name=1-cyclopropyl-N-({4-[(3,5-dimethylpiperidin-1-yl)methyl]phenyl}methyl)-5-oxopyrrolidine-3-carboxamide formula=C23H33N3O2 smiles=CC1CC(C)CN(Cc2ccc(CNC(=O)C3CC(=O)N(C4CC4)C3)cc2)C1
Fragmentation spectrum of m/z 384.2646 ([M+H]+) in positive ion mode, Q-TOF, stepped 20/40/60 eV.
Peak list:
Large, over 30%: 105.0702 [C8H9+]	384.2658 [C23H34N3O2+]
Medium, 5 to 30%: 70.0652 [C4H8N+]	112.1124 [C7H14N+]	120.0812 [C8H10N+]	143.0859 [C11H11+]	174.0919 [C11H12NO+]	271.1446 [C16H19N2O2+]
Ion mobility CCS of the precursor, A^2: 187.0
